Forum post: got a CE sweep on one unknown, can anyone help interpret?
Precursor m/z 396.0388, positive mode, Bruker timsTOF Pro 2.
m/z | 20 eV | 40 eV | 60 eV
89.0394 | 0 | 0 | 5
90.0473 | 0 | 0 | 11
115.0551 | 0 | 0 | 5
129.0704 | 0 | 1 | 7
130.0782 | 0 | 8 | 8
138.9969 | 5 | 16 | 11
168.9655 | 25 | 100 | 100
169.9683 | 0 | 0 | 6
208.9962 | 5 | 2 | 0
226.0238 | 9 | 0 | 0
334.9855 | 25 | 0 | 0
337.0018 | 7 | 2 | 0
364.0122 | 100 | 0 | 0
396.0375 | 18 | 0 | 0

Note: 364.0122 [C15H15BrN3OS+] is the top peak at low CE, replaced by 168.9655 [C7H6Br+] once the energy is high.
- Precursor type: [M+H]+
- Peak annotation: 364.0122 C15H15BrN3OS+; 334.9855 C14H12BrN2OS+; 168.9655 C7H6Br+; 138.9969 C5H3N2OS+; 90.0473 C7H6+
- Best-fit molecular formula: C16H18BrN3O2S
- Please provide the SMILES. COCc1csc(NC(=O)N2CC(Cc3ccccc3Br)C2)n1
